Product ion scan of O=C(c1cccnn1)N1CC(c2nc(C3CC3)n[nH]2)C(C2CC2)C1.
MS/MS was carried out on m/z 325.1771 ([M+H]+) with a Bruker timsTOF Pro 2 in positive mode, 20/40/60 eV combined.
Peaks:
79.029 7 C4H3N2+
81.045 5 C4H5N2+
107.025 11 C5H3N2O+
110.072 9 C5H8N3+
122.072 5 C6H8N3+
123.079 5 C8H11O+
136.051 10 C6H6N3O+
148.087 11 C8H10N3+
160.087 8 C9H10N3+
174.103 10 C10H12N3+
190.134 66 C11H16N3+
202.134 8 C12H16N3+
216.113 4 C12H14N3O+
325.177 100 C17H21N6O+
Collision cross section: 176.1
